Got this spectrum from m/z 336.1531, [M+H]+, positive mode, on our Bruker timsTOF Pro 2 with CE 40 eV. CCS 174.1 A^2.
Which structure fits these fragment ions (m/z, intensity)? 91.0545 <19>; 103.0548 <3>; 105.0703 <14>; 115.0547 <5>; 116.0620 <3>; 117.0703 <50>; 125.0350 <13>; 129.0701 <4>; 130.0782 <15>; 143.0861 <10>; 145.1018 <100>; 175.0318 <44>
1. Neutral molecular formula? C17H19F2N3O2
2. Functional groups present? amide, benzene ring, pyrazole
3. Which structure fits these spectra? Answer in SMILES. N(CC1CCCc2ccccc21)C(=O)c1cc(OC(F)F)n(C)n1
